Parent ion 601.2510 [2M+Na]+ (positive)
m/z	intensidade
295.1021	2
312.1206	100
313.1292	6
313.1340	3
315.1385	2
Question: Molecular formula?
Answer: C16H19NO4
Question: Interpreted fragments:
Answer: 312.1206 C16H19NNaO4+
Question: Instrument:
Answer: Bruker timsTOF Pro 2
Question: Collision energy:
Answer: 20 eV
Question: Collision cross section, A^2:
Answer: 233.8
